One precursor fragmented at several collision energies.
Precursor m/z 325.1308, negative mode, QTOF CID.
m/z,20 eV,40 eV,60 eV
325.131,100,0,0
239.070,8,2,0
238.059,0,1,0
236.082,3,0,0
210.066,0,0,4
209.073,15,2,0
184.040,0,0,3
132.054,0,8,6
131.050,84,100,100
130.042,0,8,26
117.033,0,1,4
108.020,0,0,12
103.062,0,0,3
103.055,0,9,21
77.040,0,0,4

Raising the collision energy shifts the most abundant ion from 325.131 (C17H17N4O3-) to 131.050 (C9H7O-).
ADDUCT	[M-H]-
FORMULA	C17H18N4O3
SMILES	CN(C)C(=O)Cn1cc(NC(=O)C2=Cc3ccccc3OC2)cn1
NAME	N-{1-[(dimethylcarbamoyl)methyl]-1H-pyrazol-4-yl}-2H-chromene-3-carboxamide
